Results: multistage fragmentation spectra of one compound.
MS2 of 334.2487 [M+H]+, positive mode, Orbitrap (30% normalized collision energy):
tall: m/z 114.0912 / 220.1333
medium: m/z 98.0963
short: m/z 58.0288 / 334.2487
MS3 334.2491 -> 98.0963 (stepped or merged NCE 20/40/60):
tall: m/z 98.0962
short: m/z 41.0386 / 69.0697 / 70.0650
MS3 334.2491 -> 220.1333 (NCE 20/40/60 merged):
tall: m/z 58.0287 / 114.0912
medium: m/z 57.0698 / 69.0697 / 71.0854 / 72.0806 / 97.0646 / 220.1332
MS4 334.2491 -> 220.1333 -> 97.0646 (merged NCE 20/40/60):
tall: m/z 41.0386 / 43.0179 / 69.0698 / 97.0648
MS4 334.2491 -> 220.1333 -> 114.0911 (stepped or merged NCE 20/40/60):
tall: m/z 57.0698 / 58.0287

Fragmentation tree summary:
C19H32N3O2+ -(C13H20N2O2)-> C6H12N+
C19H32N3O2+ -(C6H14N2)-> C13H18NO2+ -(C7H9NO)-> C6H9O+
C19H32N3O2+ -(C6H14N2)-> C13H18NO2+ -(C7H6O)-> C6H12NO+
Q: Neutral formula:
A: C19H31N3O2
Q: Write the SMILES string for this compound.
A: N(C(=O)COc1ccc(CNCC2CCNCC2)cc1)C(C)(C)C
